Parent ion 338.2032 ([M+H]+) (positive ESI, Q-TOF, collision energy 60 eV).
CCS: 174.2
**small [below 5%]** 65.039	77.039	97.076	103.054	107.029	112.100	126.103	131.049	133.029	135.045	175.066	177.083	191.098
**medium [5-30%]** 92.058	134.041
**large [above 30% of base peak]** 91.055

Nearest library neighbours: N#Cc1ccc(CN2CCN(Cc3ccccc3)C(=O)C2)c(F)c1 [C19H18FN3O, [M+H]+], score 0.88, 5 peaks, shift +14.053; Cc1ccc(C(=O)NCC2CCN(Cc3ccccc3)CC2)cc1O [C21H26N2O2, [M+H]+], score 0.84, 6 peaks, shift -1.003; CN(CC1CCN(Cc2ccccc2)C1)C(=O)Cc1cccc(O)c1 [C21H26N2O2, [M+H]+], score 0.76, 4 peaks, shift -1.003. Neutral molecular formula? C21H24FN3. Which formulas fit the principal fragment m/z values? 134.041 C8H5FN+, 91.055 C7H7+, 65.039 C5H5+. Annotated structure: CC1CCN(Cc2cccc(F)c2C#N)CCN1Cc1ccccc1.
